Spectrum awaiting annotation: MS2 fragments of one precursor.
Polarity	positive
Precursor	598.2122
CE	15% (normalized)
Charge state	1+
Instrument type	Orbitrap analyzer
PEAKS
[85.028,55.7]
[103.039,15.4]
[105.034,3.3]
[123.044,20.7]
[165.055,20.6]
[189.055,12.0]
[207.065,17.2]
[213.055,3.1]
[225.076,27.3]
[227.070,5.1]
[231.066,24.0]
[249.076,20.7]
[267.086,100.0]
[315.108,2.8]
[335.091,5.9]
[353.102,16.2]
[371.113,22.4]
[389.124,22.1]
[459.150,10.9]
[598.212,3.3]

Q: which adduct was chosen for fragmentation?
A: [M+NH4]+
Q: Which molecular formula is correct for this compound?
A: C27H32O14
Q: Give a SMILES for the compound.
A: O=C(OCC1OC(Oc2ccc(O)cc2COC(=O)C2(O)C(O)CCC(O)C2O)C(O)C(O)C1O)c1ccccc1
